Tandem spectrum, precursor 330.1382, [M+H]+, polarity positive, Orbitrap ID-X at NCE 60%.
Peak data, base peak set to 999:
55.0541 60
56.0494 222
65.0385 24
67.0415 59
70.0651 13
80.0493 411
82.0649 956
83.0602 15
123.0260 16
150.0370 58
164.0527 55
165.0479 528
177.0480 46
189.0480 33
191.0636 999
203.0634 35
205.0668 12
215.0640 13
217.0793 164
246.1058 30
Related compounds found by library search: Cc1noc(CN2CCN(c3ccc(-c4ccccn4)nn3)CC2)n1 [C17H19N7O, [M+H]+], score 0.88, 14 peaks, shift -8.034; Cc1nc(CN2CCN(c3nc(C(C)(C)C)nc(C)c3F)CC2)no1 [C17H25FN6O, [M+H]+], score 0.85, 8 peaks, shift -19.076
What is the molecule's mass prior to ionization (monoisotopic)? 329.1310
Formula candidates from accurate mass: C16H19N5OS (-0.3 ppm), C11H19F4N5S (+3.6 ppm), C17H20N3O2P (+4.9 ppm); 22 CHNOPSFCl formulas within 5 ppm
Molecular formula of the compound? C16H19N5OS
Exercise: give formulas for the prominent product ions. 191.0636 C10H11N2S+, 165.0479 C8H9N2S+, 82.0649 C5H8N+, 80.0493 C5H6N+, 56.0494 C3H6N+
Canonical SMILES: c1(N2CCN(Cc3nnc(C)o3)CC2)nc2c(C)cccc2s1
